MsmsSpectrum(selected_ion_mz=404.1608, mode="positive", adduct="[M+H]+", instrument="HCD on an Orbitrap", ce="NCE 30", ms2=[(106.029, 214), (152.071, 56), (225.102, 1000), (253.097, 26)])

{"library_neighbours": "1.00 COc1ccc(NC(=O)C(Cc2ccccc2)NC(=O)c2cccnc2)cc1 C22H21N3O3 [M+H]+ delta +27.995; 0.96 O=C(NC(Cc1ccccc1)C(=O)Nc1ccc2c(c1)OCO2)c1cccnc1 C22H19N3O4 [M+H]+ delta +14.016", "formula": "C23H21N3O4", "groups": "amide; benzene ring; pyridine", "smiles": "O=C(NC(Cc1ccccc1)C(=O)Nc1ccc2c(c1)OCCO2)c1cccnc1"}
